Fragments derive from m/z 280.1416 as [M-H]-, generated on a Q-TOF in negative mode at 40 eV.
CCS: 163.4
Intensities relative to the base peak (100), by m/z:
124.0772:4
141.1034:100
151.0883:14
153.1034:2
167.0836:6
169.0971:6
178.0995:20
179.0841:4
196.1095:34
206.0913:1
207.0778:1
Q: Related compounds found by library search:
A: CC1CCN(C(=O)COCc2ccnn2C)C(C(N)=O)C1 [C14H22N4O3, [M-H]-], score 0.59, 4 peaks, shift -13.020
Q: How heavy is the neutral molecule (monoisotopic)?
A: 281.1488
Q: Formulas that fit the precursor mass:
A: C12H19N5O3 (+0.3 ppm), C10H21F2N5S (+1.1 ppm), C7H20ClN9O (+3.4 ppm), C11H23NO7 (+5.1 ppm), C12H19F4N3 (-9.4 ppm); 13 CHNOPSFCl formulas within 10 ppm
Q: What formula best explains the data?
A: C12H19N5O3
Q: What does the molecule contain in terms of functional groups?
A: amide
Q: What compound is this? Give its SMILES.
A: Cn1cnn(CC(=O)NC2(C(N)=O)CCCCC2)c1=O
